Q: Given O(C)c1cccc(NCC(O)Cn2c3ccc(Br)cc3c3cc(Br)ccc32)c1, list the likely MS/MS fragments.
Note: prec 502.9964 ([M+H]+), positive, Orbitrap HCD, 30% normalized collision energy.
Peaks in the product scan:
STRONG (above 30% of base peak):
136.076 [C8H10NO+], 162.091 [C10H12NO+], 166.087 [C9H12NO2+]
MEDIUM (5-30%):
152.071 [C8H10NO2+], 165.079 [C9H11NO2+], 244.984 [C12H8BrN+], 258.999 [C13H10BrN+], 335.902 [C13H8Br2N+]
